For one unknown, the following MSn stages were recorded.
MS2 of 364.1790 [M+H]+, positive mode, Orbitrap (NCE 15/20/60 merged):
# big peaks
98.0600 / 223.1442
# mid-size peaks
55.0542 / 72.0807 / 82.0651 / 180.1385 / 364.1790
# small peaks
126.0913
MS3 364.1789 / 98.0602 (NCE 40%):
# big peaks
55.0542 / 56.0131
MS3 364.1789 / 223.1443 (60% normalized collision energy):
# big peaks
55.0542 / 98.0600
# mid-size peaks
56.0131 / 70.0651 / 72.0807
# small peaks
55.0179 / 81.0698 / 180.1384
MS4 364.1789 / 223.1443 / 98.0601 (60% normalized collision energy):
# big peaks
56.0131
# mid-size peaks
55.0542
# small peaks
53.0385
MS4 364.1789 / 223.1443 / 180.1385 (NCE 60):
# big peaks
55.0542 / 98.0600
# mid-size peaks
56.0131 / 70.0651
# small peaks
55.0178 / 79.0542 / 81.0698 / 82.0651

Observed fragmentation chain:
C19H27ClN3O2+, minus C14H19ClN2O gives C5H8NO+
C19H27ClN3O2+, minus C7H8ClN gives C12H19N2O2+, minus C7H11NO gives C5H8NO+
C19H27ClN3O2+, minus C7H8ClN gives C12H19N2O2+, minus CHNO gives C11H18NO+
1. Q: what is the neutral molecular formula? C19H26ClN3O2
2. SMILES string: Cc1ccc(Cl)cc1NC(=O)N1CCC(CC(=O)N2CCCC2)CC1
3. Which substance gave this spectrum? N-(5-CHLORO-2-METHYLPHENYL)-4-[2-OXO-2-(PYRROLIDIN-1-YL)ETHYL]PIPERIDINE-1-CARBOXAMIDE
